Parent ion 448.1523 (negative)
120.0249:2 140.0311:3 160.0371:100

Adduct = [M+HCOO]-
Formula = C18H24F3N3O2S
Fragments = 140.0311 C7H4F2N-
Rdbe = 7
Smiles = c1ccc(C(F)(F)F)c(NC(=O)NCC2(N3CCOCC3)CCSCC2)c1
Instrument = Orbitrap ID-X
Collision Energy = NCE 60
